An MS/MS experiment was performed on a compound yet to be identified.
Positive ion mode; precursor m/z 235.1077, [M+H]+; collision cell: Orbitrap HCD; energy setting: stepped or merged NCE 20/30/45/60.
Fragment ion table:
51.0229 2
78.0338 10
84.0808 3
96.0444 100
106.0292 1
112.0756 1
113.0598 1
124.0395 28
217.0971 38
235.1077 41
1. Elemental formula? C12H14N2O3
2. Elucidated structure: O=C(O)C1CCCN(C(=O)c2ccccn2)C1
3. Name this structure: 1-(pyridine-2-carbonyl)piperidine-3-carboxylic acid
